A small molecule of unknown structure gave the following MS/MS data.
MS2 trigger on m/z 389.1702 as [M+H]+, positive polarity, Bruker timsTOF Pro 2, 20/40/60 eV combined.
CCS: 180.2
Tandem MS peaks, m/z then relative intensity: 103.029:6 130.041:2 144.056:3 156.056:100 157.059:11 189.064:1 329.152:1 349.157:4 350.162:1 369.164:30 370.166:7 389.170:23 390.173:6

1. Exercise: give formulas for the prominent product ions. 369.164 C19H19F2N6+; 349.157 C19H18FN6+; 156.056 C9H6N3+; 144.056 C8H6N3+
2. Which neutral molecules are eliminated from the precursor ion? FH (hydrogen fluoride) to 369.164
3. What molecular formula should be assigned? C19H19F3N6
4. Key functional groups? tertiary amine, nitrile, pyridine, imidazole, trifluoromethyl
5. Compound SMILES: CN(Cc1cnc2ccc(C#N)cn12)CC1CCc2nc(C(F)(F)F)cn2C1
